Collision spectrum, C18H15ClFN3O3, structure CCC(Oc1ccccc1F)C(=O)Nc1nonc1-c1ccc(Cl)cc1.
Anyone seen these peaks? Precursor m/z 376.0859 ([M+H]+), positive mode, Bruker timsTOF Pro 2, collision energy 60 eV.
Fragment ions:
m/z (Th) & norm. int. & Annotation \\
83.029 & 50 & C5H4F+ \\
95.029 & 36 & C6H4F+ \\
97.045 & 33 & C6H6F+ \\
111.000 & 84 & C6H4Cl+ \\
111.024 & 45 & C6H4FO+ \\
125.040 & 100 & C7H6FO+ \\
137.003 & 31 &  \\
CCS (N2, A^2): 181.6
